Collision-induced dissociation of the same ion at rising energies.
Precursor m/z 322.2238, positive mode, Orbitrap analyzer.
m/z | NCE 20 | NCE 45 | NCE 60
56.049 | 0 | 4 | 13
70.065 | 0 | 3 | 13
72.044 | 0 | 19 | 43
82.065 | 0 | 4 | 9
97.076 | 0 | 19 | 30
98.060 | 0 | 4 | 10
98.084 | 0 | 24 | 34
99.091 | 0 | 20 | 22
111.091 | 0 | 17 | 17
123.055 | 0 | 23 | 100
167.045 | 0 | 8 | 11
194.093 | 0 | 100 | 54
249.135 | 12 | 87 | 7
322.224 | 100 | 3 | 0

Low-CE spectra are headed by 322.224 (C16H28N5O2+); high-CE spectra are headed by 123.055 (C6H7N2O+).
- Which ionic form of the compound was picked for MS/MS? [M+H]+
- Which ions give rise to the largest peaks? 249.135 C12H17N4O2+, 194.093 C9H12N3O2+, 123.055 C6H7N2O+, 111.091 C6H11N2+, 99.091 C5H11N2+, 98.084 C5H10N2+, 98.060 C5H8NO+, 97.076 C5H9N2+
- Suggest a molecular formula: C16H27N5O2
- Structural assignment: Cc1cc(C(=O)N2CCN(C)CC2)nn1CC(=O)NCC(C)C
